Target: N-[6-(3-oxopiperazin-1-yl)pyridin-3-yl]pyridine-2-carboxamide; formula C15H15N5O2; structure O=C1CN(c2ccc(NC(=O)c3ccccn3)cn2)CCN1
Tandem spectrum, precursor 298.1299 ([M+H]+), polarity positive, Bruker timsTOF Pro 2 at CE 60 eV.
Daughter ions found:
m=76.0190;h=2
m=78.0341;h=11
m=80.0497;h=30
m=91.0294;h=6
m=92.0496;h=3
m=117.0449;h=3
m=119.0244;h=37
m=119.0605;h=2
m=121.0400;h=5
m=135.0553;h=9
m=136.0510;h=18
m=145.0405;h=3
m=148.0511;h=23
m=160.0511;h=20
m=162.0667;h=100
